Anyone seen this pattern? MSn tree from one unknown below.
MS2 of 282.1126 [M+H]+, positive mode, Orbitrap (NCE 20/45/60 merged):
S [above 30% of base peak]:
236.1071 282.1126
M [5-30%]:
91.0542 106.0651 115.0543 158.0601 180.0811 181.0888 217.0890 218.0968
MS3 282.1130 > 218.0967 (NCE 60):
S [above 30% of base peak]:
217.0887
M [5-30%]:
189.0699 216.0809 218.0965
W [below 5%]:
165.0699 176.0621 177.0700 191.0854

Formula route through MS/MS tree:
C17H16NO3+ -(CH4O3)-> C16H12N+
1. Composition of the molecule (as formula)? C17H15NO3
2. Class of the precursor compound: Phenylpropanoids and polyketides > Phenylpropanoic acids
3. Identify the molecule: indoprofen
4. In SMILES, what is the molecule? CC(C(=O)O)c1ccc(N2Cc3ccccc3C2=O)cc1
